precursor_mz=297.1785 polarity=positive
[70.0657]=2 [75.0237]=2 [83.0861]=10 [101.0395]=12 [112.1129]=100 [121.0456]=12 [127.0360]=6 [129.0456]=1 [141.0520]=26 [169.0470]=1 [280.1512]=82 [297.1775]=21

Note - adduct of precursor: [M+H]+. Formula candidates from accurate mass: C15H27ClF2O (-2.1 ppm), C16H22F2N2O (+4.1 ppm), C9H25N6O3P (-4.6 ppm); 19 CHNOPSFCl formulas within 10 ppm. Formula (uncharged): C16H22F2N2O. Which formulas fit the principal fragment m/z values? 280.1512 C16H20F2NO+; 141.0520 C8H7F2+; 127.0360 C7H5F2+; 112.1129 C7H14N+; 83.0861 C6H11+. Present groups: amide; primary amine; benzene ring; piperidine; aryl fluoride. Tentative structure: CC1(C)CN(C(=O)CCc2cc(F)ccc2F)CCC1N. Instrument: Bruker timsTOF Pro 2. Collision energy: stepped 20/40/60 eV. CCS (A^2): 164.8.
